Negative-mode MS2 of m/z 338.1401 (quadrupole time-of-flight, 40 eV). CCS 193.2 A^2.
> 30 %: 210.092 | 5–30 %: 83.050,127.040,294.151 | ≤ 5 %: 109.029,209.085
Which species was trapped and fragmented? [M-H]-. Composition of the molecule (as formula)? C20H21NO4. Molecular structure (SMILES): CC(C)(CC(=O)Nc1cccc(-c2ccc3c(c2)CCO3)c1)C(=O)O.
